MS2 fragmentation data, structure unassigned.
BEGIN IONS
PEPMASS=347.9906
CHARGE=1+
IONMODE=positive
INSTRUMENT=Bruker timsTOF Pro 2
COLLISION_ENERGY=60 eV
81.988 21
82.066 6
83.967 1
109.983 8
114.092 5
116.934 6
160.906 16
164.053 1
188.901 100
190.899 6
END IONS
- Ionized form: [M+H]+
- Based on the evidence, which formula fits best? C12H14BrNO4S
- Suggested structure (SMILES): COCC1(C(=O)O)CCCN1C(=O)c1sccc1Br
